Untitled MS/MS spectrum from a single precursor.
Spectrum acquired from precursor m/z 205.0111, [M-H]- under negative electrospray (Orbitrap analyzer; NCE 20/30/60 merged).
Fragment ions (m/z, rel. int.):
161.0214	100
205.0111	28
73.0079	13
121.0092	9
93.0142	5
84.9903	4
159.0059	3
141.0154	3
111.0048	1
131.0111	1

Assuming [M-H]-, what neutral mass results? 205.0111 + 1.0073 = 206.0184 Da.
Formula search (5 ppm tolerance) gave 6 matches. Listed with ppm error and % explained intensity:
C6H10N2O2S2 0.0 ppm, 77%
C6H2N6O3 -2.2 ppm, 81%
C8H5F3O3 -3.4 ppm, 100%
Peak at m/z 121.0092: consistent with C7H2FO- from C8H5F3O3, impossible for C6H2N6O3.
Highest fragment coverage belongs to C8H5F3O3, which deviates by -3.4 ppm and has RDBE 5.
Subformula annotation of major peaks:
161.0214 C7H4F3O-, loss of carbon dioxide (CO2)
159.0059 C7H2F3O-, loss of formic acid (or H2O + CO) (CH2O2)
121.0092 C7H2FO-, loss of CH2F2O2
73.0079 C6H-, loss of C2H3F3O3
Possible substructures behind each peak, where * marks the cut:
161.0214 *c1cc(O)cc(C(F)(F)F)c1
159.0059 *c1cc(O)cc(C(F)(F)F)c1
Structure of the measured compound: 3-hydroxy-5-(trifluoromethyl)benzoic Acid, C8H5F3O3, O=C(O)c1cc(O)cc(C(F)(F)F)c1.
